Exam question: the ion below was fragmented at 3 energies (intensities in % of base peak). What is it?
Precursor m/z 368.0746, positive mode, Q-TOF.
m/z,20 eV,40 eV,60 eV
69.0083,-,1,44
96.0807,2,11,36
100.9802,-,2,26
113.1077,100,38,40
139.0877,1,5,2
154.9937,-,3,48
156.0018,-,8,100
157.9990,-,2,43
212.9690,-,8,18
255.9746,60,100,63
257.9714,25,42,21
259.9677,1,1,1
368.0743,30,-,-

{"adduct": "[M+H]+", "fragments": "255.9746 C9H4ClFN3OS+; 212.9690 C8H3ClFN2S+; 113.1077 C6H13N2+; 96.0807 C6H10N+; 69.0083 C2HN2O+", "formula": "C15H15ClFN5OS", "smiles": "O=C(Nc1nnc(-c2c(F)cccc2Cl)s1)N1CC2CCC1CN2"}
